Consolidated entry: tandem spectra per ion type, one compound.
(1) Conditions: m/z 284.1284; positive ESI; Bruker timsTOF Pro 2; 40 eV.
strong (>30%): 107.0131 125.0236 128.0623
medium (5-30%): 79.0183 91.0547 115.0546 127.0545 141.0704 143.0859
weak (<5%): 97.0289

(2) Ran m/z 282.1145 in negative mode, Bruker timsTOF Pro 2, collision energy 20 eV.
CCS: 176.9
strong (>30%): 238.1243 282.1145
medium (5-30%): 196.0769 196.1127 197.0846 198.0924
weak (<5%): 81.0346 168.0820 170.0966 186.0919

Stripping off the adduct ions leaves 283.1211 from 284.1284 as [M+H]+, 283.1218 from 282.1145 as [M-H]-.
1. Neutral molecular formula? C17H17NO3
2. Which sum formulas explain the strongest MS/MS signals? from the [M+H]+ precursor, 128.0623 C10H8+; 127.0545 C10H7+; 125.0236 C6H5O3+; 115.0546 C9H7+; 107.0131 C6H3O2+
3. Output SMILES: c1c(C(=O)O)coc1CN1CC2CC1(c1ccccc1)C2
